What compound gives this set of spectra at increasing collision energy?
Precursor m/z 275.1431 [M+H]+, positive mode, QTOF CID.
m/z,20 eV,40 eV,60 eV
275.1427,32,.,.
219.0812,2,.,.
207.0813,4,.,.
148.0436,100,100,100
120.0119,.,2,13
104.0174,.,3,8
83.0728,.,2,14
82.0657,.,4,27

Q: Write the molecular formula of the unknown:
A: C12H22N2O3S
Q: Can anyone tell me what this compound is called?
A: N-(2,2-dimethylcyclopropyl)-2-(1,1-dioxo-1lambda6-thiomorpholin-4-yl)-N-methylacetamide
Q: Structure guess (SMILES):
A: CN(C(=O)CN1CCS(=O)(=O)CC1)C1CC1(C)C
